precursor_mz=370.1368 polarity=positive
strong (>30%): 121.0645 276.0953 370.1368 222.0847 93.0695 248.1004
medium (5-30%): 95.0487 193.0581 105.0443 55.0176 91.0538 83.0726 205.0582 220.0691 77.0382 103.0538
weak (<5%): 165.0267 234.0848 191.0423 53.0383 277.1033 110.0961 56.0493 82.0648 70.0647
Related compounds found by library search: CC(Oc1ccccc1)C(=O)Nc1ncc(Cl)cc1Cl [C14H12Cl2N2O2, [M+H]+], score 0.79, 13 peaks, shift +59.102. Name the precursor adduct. [M+H]+. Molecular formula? C17H18F3N3O3. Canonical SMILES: CC(Oc1ccccc1)C(=O)N1CCCC(c2nnc(C(F)(F)F)o2)C1. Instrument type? Orbitrap ID-X. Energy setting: merged NCE 20/30/60.
